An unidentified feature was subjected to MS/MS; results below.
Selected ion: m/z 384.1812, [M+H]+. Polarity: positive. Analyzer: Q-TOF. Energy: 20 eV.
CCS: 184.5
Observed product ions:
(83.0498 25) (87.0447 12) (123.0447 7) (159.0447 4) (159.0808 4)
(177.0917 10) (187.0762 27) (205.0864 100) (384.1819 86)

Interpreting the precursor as [M+H]+ gives M = 384.1812 - 1.0073, i.e. 383.1739 Da.
Formula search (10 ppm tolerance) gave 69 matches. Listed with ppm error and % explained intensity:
C15H25N7O3S -0.1 ppm, 100%
C19H26FNO6 -1.3 ppm, 100%
C22H25NO5 +1.7 ppm, 100%
C17H26ClN5O3 +3.9 ppm, 100%
C16H26N5O4P +4.4 ppm, 100%
Candidate C22H25NO5 preferred (+1.7 ppm, RDBE 11); candidates such as C15H25N7O3S achieve the same coverage only with more heteroatom kinds.
Working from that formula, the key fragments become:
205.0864 C12H13O3+, loss of C10H13NO2
187.0762 C12H11O2+, loss of C10H15NO3
177.0917 C11H13O2+, loss of C11H13NO3
159.0808 C11H11O+, loss of C11H15NO4
159.0447 C10H7O2+, loss of C12H19NO3
123.0447 C7H7O2+, loss of C15H19NO3
87.0447 C4H7O2+, loss of C18H19NO3
83.0498 C5H7O+, loss of C17H19NO4
Answer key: N-[(2,3-dihydro-1,4-benzodioxin-2-yl)methyl]-N-methyl-2-[(oxolan-2-yl)methoxy]benzamide (C22H25NO5); SMILES CN(CC1COc2ccccc2O1)C(=O)c1ccccc1OCC1CCCO1
